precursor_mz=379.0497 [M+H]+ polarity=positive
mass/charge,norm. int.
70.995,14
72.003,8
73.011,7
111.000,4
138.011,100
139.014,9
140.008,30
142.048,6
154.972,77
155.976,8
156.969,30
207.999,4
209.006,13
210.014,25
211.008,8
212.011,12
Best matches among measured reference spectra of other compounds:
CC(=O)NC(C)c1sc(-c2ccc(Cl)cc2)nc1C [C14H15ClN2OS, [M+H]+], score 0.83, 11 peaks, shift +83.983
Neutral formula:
C15H14ClF3N2O2S
Assign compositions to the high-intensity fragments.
210.014 C10H9ClNS+; 207.999 C10H7ClNS+; 142.048 C4H7F3NO+
What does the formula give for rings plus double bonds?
8
Does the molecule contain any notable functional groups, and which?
amide, alcohol, benzene ring, thiazole, trifluoromethyl, aryl chloride
Proposed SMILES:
C(F)(F)(F)C(O)CN(C)C(=O)c1sc(-c2cccc(Cl)c2)nc1C
Which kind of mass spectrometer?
Bruker timsTOF Pro 2
Energy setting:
60 eV
CCS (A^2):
183.7
